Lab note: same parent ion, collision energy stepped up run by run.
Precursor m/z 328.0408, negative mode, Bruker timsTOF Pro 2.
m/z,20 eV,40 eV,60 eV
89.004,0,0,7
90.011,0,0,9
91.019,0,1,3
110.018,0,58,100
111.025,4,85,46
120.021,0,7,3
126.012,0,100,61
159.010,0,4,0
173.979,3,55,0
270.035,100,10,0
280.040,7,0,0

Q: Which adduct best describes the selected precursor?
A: [M-H]-
Q: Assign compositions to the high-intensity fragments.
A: 270.035 C10H9FN3O3S-, 111.025 C6H4FO-
Q: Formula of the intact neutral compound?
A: C12H12FN3O5S
Q: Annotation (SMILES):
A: Cn1ccc(NS(=O)(=O)c2ccc(OCC(=O)O)c(F)c2)n1
Q: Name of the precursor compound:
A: 2-{2-fluoro-4-[(1-methyl-1H-pyrazol-3-yl)sulfamoyl]phenoxy}acetic acid
